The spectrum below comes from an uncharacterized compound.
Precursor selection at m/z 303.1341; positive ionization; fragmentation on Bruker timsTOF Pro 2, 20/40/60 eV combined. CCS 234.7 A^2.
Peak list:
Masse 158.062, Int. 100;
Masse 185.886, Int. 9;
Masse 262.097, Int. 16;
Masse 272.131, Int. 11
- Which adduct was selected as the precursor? [M+H]+
- What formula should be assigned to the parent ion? C16H19N2O4+
- Assign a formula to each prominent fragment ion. 272.131 C16H18NO3+, 158.062 C10H8NO+
- m/z 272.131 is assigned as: C16H18NO3+
- Proposed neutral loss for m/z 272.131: HNO
- Proposed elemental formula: C16H18N2O4
- Resolved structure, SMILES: CN(C(=O)Cn1ccc2ccccc2c1=O)C1COCC1O
- Compound: N-[(3R,4S)-4-hydroxyoxolan-3-yl]-N-methyl-2-(1-oxo-1,2-dihydroisoquinolin-2-yl)acetamide
